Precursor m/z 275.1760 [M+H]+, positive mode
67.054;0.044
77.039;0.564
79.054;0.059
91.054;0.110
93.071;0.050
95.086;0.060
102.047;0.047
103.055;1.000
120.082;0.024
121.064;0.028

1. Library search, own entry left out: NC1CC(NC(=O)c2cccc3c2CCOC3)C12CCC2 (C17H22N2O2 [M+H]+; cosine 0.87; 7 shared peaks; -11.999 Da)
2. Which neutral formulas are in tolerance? C9H22N8S (-0.3 ppm), C16H22N2O2 (+2.2 ppm), C14H27O3P (-3.9 ppm), C11H23ClN6 (+5.3 ppm), C9H19FN8O (+7.8 ppm); 8 CHNOPSFCl formulas within 10 ppm
3. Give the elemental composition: C16H22N2O2
4. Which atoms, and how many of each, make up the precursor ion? C16H23N2O2+
5. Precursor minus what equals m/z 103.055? C8H16N2O2
6. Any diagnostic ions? 91.054 = benzyl/tropylium; 77.039 = phenyl
7. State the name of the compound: 3-[2-(cyclopent-1-en-1-yl)ethyl]-1-[(1S)-2-hydroxy-1-phenylethyl]urea
8. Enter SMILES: O=C(NCCC1=CCCC1)NC(CO)c1ccccc1
9. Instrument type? Bruker timsTOF Pro 2
10. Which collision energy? 60 eV
11. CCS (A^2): 167.0
